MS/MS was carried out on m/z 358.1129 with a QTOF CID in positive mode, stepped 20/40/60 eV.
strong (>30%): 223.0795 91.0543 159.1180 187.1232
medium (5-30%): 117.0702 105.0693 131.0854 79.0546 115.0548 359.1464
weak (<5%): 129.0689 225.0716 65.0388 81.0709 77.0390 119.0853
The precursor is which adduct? [M+H]+
Molecular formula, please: C16H23NO4S2
What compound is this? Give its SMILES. O=S1(=O)CCC(NS(=O)(=O)c2ccc(C3CCCCC3)cc2)C1
